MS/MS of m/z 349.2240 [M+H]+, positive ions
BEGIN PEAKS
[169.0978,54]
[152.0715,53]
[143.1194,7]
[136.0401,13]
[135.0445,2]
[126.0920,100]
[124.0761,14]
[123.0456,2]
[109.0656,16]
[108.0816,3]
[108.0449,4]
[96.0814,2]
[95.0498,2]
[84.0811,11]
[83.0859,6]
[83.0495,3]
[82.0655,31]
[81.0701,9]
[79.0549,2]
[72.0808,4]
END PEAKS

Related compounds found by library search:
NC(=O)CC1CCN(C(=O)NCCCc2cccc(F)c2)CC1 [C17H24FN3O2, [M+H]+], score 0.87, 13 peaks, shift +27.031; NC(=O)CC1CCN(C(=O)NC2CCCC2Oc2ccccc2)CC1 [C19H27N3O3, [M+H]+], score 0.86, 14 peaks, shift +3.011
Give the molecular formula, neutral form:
C18H28N4O3
Identify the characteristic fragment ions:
84.0811 = tetrahydropyridinium (piperidine type)
Can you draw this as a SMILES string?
NC(=O)CC1CCN(C(=O)NCC(c2ccco2)N2CCCC2)CC1
Which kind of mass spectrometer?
Bruker timsTOF Pro 2
Energy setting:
40 eV
CCS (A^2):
181.3
